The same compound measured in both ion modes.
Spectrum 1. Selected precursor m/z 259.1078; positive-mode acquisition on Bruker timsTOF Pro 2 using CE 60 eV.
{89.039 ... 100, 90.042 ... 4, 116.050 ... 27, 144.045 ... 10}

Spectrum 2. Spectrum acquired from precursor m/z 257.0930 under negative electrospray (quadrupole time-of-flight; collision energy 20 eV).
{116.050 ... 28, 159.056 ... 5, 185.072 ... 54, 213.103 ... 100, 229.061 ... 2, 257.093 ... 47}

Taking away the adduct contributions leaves 258.1005 from 259.1078 as [M+H]+; 258.1003 from 257.0930 as [M-H]-.
{"formula": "C14H14N2O3", "fragments": "from the [M+H]+ precursor, 144.045 C9H6NO+; 116.050 C8H6N+", "smiles": "O=C(NC1(C(=O)O)CCC1)c1cc2ccccc2[nH]1"}
